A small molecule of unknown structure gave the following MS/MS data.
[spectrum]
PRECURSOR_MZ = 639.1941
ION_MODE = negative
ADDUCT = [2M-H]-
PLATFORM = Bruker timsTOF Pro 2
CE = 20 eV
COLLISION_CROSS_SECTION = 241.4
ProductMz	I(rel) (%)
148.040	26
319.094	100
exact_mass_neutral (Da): 320.1008. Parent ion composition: C30H31N4O12-. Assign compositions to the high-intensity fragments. 319.094 C15H15N2O6-; 148.040 C8H6NO2-. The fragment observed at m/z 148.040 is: C8H6NO2-. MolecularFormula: C15H16N2O6. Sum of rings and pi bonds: 9. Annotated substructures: carboxylic acid, amide, methoxy, nitrile, benzene ring, morpholine. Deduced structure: COc1cc(C#N)ccc1OCC(=O)N1CCOCC1C(=O)O.
